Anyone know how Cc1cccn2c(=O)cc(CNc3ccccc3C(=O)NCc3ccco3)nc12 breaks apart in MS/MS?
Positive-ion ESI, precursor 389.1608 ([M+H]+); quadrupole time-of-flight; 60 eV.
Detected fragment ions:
strong (>30%): 92.050 [C6H6N+] 145.077 [C9H9N2+] 173.072 [C10H9N2O+]
medium (5-30%): 119.061 [C7H7N2+] 120.045 [C7H6NO+] 132.045 [C8H6NO+] 236.119 [C15H14N3+] 246.103 [C16H12N3+]
